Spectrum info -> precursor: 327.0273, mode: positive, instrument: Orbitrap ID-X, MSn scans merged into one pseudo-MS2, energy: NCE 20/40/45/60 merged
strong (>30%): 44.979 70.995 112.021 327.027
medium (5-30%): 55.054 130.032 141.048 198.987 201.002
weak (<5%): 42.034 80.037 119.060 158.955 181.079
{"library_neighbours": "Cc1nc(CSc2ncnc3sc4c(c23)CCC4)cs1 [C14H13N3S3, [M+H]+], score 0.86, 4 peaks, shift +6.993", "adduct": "[M+H]+", "formula": "C12H15BrN4S", "fragments": "201.002 C7H10BrN2+; 198.987 C7H8BrN2+; 158.955 C4H4BrN2+; 141.048 C6H9N2S+; 112.021 C5H6NS+; 55.054 C4H7+", "smiles": "C(c1csc(C)n1)N1CC(Cn2cc(Br)cn2)C1"}
